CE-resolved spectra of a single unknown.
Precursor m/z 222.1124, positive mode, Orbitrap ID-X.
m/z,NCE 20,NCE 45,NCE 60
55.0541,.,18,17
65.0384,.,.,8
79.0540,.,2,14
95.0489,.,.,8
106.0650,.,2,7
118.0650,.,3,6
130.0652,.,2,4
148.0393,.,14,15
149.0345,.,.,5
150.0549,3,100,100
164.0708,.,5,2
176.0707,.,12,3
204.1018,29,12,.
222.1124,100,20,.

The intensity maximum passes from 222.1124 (C12H16NO3+) at low energy to 150.0549 (C8H8NO2+) at high energy.
Which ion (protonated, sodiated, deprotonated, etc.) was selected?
[M+H]+
Annotate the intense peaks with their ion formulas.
204.1018 C12H14NO2+, 176.0707 C10H10NO2+, 150.0549 C8H8NO2+, 148.0393 C8H6NO2+, 79.0540 C6H7+, 55.0541 C4H7+
MolecularFormula:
C12H15NO3
Identify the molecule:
4-(4-hydroxypiperidin-1-yl)benzoic acid
Identify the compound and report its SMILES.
O=C(O)c1ccc(N2CCC(O)CC2)cc1
